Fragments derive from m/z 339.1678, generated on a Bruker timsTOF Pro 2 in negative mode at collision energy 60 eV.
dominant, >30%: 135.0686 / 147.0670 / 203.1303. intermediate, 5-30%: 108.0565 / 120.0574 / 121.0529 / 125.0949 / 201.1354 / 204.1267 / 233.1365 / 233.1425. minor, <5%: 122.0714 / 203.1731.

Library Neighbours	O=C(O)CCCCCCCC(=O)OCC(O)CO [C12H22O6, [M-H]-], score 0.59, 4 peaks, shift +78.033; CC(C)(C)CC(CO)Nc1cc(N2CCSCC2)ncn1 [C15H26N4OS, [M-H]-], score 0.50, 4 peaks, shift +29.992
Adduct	[M+HCOO]-
Candidate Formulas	C14H22N4O3 (+1.4 ppm), C12H19FN8 (-7.0 ppm), C14H22F4N2 (-7.9 ppm); 13 CHNOPSFCl formulas within 10 ppm
Formula	C14H22N4O3
Precursor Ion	C15H23N4O5-
Fragments	203.1303 C11H15N4-; 147.0670 C7H7N4-; 135.0686 C6H7N4-
Smiles	OCC1CCCN(c2cc(NC3COCC3O)ncn2)C1
